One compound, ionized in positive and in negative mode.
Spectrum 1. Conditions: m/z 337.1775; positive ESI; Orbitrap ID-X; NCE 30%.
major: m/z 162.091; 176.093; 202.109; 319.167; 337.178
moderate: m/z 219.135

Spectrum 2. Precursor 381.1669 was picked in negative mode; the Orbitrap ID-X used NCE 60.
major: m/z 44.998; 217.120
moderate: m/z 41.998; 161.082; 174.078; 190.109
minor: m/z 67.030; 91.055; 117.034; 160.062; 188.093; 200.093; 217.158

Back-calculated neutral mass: 336.1702 from 337.1775 as [M+H]+, 336.1687 from 381.1669 as [M+HCOO]-.
Question: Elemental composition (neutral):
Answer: C18H20N6O
Question: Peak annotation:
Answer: from the [M+H]+ precursor, 319.167 C18H19N6+, 219.135 C10H15N6+, 202.109 C10H12N5+, 176.093 C8H10N5+, 162.091 C10H12NO+
Question: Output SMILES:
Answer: Cc1nc(NCCNC(=O)Cc2ccccc2)cc(-n2cccn2)n1
